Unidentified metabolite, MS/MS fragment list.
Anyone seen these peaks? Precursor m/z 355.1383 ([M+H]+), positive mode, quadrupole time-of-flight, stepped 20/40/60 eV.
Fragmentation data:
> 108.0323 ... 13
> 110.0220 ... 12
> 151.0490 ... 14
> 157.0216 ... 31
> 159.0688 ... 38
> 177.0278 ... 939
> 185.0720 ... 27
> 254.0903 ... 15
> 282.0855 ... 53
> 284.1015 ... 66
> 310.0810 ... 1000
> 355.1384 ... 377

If [M+H]+ is correct, the neutral compound is 355.1383 - 1.0073 = 354.1310 Da.
83 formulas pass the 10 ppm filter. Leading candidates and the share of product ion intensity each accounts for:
C9H17F3N10S -0.1 ppm, 100%
C16H17F3N4O2 +1.9 ppm, 100%
C12H19N8O3P -2.1 ppm, 100%
C14H14N10O2 +2.6 ppm, 100%
C13H19ClN8O2 -2.6 ppm, 100%
The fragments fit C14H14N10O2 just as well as C16H17F3N4O2, but the true formula is C16H17F3N4O2 (+1.9 ppm, RDBE 9).
So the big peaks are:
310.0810 C14H11F3N3O2+, loss of dimethylamine or ethylamine (C2H7N)
284.1015 C13H13F3N3O+, loss of C3H5NO
282.0855 C13H11F3N3O+, loss of C3H7NO
177.0278 C6H4F3N2O+, loss of C10H14N2O
Fragment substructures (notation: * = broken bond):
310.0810 *C(=O)c1ccc(C)c(NC(=O)c2cnn(CC(F)(F)F)c2)c1
284.1015 *c1ccc(C)c(NC(=O)c2cnn(CC(F)(F)F)c2)c1
282.0855 *c1ccc(C)c(NC(=O)c2cnn(CC(F)(F)F)c2)c1
177.0278 *C(=O)c1cnn(CC(F)(F)F)c1
The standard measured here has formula C16H17F3N4O2 and structure CCNC(=O)c1ccc(C)c(NC(=O)c2cnn(CC(F)(F)F)c2)c1.
